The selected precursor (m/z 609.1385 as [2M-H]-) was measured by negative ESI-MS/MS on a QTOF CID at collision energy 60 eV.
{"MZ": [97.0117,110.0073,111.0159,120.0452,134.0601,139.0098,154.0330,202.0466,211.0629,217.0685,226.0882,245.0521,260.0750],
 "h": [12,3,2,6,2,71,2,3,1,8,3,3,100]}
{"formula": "C15H15NO4S", "smiles": "COc1ccc(C(NC(=O)Cc2ccsc2)C(=O)O)cc1"}
